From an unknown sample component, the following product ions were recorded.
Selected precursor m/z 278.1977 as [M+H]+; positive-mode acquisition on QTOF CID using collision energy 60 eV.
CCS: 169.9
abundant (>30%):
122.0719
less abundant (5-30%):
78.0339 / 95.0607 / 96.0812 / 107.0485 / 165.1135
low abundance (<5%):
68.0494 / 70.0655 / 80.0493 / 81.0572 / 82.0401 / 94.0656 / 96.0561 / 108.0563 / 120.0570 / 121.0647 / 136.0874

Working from [M+H]+: M = 278.1977 - 1.0073 = 277.1904 Da.
Within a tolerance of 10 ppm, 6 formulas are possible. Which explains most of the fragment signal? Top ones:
C14H23N5O +0.6 ppm, 100%
C11H24FN5O2 -3.5 ppm, 70%
C12H28N3O2P -5.4 ppm, 17%
C13H27NO5 +5.4 ppm, 5%
C13H28ClN3O -6.0 ppm, 7%
Looks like C14H23N5O is the answer: fragments fit, +0.6 ppm, RDBE 6.
Assigned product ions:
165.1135 C8H13N4+, loss of C6H11NO
122.0719 C6H8N3+, loss of C8H16N2O
108.0563 C5H6N3+, loss of C9H18N2O
107.0485 C7H7O+, loss of C7H17N5
96.0812 C6H10N+, loss of C8H14N4O
95.0607 C5H7N2+, loss of C9H17N3O
78.0339 C5H4N+, loss of C9H20N4O
Spectrum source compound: O=C(CN1CCC(c2ncn[nH]2)CC1)N1CCCCC1, C14H23N5O.
